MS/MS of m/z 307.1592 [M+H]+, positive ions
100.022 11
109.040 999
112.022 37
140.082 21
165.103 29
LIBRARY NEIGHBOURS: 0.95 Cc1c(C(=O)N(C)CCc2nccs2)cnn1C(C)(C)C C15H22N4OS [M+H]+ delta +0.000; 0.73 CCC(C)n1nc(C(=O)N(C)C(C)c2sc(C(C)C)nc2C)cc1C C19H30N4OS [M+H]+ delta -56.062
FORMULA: C15H22N4OS
PRECURSOR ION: C15H23N4OS+
FRAGMENTS: 112.022 C5H6NS+, 109.040 C5H5N2O+
RDBE: 7
SMILES: Cc1nn(C(C)(C)C)cc1C(=O)N(C)CCc1nccs1
NAME: 1-tert-butyl-N,3-dimethyl-N-[2-(1,3-thiazol-2-yl)ethyl]-1H-pyrazole-4-carboxamide
INSTRUMENT: Bruker timsTOF Pro 2
COLLISION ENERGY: 40 eV
CCS: 179.0
